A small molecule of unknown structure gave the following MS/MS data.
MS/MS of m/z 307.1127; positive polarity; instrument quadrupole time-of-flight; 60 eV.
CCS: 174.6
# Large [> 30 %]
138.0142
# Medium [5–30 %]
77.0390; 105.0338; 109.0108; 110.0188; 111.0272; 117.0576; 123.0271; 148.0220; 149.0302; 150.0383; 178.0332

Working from [M+H]+: M = 307.1127 - 1.0073 = 306.1054 Da.
Got 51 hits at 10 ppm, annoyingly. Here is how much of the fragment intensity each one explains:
C10H13F3N6O2 +0.7 ppm, 94%
C15H18N2O3S +5.3 ppm, 100%
C10H16F2N6OS -6.6 ppm, 100%
Tie-break: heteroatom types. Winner C15H18N2O3S (+5.3 ppm, RDBE 8); runner-up C10H16F2N6OS needs more element kinds.
Fragment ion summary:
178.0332 C9H8NOS+, loss of C6H11NO2
150.0383 C8H8NS+, loss of C7H11NO3
149.0302 C8H7NS+, loss of C7H12NO3
148.0220 C8H6NS+, loss of C7H13NO3
The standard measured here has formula C15H18N2O3S and structure Cc1sc(CC(=O)NCC2CCCO2)nc1-c1ccco1.
